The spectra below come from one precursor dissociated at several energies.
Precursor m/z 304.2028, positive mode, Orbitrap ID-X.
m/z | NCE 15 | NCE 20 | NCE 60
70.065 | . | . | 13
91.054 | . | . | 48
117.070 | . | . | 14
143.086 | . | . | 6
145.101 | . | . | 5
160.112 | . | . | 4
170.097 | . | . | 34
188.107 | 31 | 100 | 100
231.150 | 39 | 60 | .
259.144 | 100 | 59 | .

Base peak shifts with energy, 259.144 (C15H19N2O2+) first, then 188.107 (C12H14NO+) at the top of the ramp.
Adduct	[M+H]+
Formula	C17H25N3O2
Smiles	CC(NC(=O)N1CCCC1Cc1ccccc1)C(=O)N(C)C
